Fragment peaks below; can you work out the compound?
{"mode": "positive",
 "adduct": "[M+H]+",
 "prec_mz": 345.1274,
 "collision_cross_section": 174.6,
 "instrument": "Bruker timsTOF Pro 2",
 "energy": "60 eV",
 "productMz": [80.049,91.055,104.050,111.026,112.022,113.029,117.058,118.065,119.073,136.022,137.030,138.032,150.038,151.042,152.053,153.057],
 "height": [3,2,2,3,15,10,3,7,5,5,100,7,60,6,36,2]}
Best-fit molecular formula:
C18H20N2O3S
Suggested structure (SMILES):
Cc1csc(C(NC(=O)CCc2ccc(C(=O)O)cc2)C2CC2)n1
